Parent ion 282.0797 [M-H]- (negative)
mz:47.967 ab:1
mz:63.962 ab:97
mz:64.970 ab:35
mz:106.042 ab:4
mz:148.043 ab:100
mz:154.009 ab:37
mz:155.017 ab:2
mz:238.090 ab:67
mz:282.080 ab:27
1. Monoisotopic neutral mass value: 283.0878
2. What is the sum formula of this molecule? C13H17NO4S
3. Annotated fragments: 238.090 C12H16NO2S-, 154.009 C7H6O2S-, 148.043 C5H10NO2S-, 64.970 HO2S-, 63.962 O2S-
4. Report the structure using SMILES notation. Cc1ccc(S(=O)(=O)N2CCCCC2)cc1C(=O)O
5. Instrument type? Orbitrap ID-X, MSn scans merged into one pseudo-MS2
6. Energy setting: stepped or merged NCE 20/30/40/60
